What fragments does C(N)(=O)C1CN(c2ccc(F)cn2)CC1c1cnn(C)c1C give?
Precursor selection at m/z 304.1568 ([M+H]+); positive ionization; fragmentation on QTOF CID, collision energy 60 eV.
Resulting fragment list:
• 230.0963|9%
• 229.0895|16% C12H10FN4+
• 201.0809|9%
• 188.0634|9% C10H7FN3+
• 187.0670|7%
• 163.0673|8% C9H8FN2+
• 148.0877|7%
• 134.0719|15%
• 133.0766|17%
• 132.0689|7%
• 125.0519|51% C6H6FN2+
• 123.0926|25%
• 121.0769|11%
• 119.0605|7% C7H7N2+
• 109.0769|45%
• 105.0457|9%
• 98.0410|12% C5H5FN+
• 96.0250|100% C5H3FN+
• 94.0659|8%
• 76.0188|13%
